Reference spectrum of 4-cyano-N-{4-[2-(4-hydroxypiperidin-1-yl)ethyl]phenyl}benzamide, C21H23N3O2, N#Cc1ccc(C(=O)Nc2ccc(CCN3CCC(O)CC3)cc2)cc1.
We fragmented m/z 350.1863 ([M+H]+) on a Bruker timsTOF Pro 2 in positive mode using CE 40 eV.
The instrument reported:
tall (> 30 %) | 121.065, 130.029, 249.102
medium (5–30 %) | 102.034
short (≤ 5 %) | 93.070, 103.054, 146.061, 231.092, 332.175
Collision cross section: 196.8
